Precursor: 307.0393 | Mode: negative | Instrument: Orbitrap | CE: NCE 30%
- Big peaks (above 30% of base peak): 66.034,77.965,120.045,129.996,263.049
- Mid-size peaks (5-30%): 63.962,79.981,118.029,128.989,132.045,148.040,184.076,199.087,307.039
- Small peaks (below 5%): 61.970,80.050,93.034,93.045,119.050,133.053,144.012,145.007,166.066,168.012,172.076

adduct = [M-H]-
precursor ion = C13H11N2O5S-
fragments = 263.049 C12H11N2O3S-; 132.045 C8H6NO-; 129.996 C4H4NO2S-; 120.045 C7H6NO-; 118.029 C7H4NO-; 77.965 NO2S-; 66.034 C4H4N-; 63.962 O2S-
neutral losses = CO2 (carbon dioxide) to 263.049
formula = C13H12N2O5S
groups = carboxylic acid; sulfonamide; benzene ring
smiles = O=C(O)c1cc(S(=O)(=O)NC2COc3ccccc32)c[nH]1
